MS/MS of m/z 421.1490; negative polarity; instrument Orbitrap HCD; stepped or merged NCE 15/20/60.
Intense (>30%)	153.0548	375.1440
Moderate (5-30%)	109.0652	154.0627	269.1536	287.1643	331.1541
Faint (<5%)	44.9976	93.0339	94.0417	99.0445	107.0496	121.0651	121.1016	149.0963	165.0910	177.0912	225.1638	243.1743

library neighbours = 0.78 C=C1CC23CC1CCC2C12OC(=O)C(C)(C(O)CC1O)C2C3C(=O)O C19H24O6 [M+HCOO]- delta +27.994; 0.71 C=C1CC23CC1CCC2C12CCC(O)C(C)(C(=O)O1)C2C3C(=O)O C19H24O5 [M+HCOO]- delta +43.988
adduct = [M+HCOO]-
neutral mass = 376.1522
formula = C20H24O7
fragments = 375.1440 C20H23O7-, 287.1643 C18H23O3-, 153.0548 C8H9O3-
neutral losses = CH2O2 (formic acid from the adduct) to 375.1440
rdbe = 9
class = Lipids and lipid-like molecules / Prenol lipids
smiles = C(=CC1(C)OC(=O)C23CC=C(C(=O)O)CCC2(O)C1CC3)C=C(C)C(=O)O
name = Demethoxydeacetoxypseudolaric acid b
